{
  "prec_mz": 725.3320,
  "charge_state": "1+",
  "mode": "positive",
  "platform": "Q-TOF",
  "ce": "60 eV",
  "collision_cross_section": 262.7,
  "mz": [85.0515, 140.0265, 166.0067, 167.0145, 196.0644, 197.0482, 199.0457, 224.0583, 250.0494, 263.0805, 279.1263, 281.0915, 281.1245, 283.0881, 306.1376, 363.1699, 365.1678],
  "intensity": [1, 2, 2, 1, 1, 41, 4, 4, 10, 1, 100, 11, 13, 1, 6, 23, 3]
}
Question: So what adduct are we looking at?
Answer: [2M+H]+
Question: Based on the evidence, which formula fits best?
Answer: C17H23ClN6O
Question: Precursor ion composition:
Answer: C34H47Cl2N12O2+
Question: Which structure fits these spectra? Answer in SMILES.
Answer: CN(C(=O)c1ccc(NCc2nnnn2C)cc1Cl)C1CCCCC1
Question: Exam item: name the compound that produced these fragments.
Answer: 2-chloro-N-cyclohexyl-N-methyl-4-{[(1-methyl-1H-1,2,3,4-tetrazol-5-yl)methyl]amino}benzamide
